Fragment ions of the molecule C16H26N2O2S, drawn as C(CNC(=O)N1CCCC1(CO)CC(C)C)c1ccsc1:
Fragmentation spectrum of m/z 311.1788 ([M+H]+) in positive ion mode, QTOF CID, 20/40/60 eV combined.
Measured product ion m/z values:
s [30-100%]: 111.027 [C6H7S+], 311.179 [C16H27N2O2S+], 140.144 [C9H18N+], 158.154 [C9H20NO+], 128.053 [C6H10NS+], 81.070 [C6H9+]
m [5-30%]: 184.134 [C10H18NO2+], 123.117 [C9H15+], 293.169 [C16H25N2OS+], 84.081 [C5H10N+], 141.128 [C9H17O+], 67.055 [C5H7+]
Collision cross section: 172.8
